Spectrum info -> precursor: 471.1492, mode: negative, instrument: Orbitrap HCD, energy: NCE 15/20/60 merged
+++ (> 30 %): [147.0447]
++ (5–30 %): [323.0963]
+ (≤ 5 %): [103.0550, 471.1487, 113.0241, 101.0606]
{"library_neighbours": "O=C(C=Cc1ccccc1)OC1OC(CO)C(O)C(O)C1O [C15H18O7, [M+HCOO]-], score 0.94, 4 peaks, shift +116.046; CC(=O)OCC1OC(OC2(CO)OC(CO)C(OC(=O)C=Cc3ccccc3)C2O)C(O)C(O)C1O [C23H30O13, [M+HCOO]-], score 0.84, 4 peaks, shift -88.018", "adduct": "[M-H]-", "formula": "C21H28O12", "fragments": "323.0963 C12H19O10-; 147.0447 C9H7O2-", "class": "Cinnamic acids and derivatives / Cinnamic acid esters", "smiles": "O=C(C=Cc1ccccc1)OC1C(CO)OC(CO)(OC2OC(CO)C(O)C(O)C2O)C1O"}
